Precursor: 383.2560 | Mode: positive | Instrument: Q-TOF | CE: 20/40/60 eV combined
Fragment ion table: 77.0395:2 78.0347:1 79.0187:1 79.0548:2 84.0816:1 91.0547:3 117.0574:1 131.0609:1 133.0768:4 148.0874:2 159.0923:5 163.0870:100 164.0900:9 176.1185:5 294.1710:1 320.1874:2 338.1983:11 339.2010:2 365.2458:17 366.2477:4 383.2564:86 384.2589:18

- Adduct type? [M+H]+
- Formula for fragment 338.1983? C19H24N5O+
- Which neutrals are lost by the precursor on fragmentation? H2O (water) to 365.2458, C2H7N (dimethylamine or ethylamine) to 338.1983
- What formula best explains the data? C21H30N6O
- Please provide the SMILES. CC1CCCc2cc(C(=O)Nc3ccc(N4CCC(N(C)C)CC4)cn3)nn21
